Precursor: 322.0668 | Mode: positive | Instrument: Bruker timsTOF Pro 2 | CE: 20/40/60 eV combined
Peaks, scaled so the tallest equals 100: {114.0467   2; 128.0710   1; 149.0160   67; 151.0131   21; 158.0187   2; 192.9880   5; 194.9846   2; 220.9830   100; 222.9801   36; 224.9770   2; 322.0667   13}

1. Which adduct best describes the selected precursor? [M+H]+
2. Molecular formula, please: C16H16ClNO2S
3. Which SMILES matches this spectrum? O=C(NCC1CCCO1)c1ccc(-c2ccc(Cl)cc2)s1
